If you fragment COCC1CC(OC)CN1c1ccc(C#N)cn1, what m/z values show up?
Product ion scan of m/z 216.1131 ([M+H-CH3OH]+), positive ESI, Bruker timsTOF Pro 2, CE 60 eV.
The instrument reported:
[75.0095,5] C5HN+; [76.0183,33] C5H2N+; [80.0499,2] C5H6N+; [92.0362,4] C5H4N2+; [103.0290,100] C6H3N2+; [105.0444,8] C6H5N2+; [117.0450,3] C7H5N2+; [132.0567,13] C7H6N3+; [142.0515,7] C9H6N2+; [144.0556,31] C8H6N3+; [156.0582,4]
CCS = 146.4
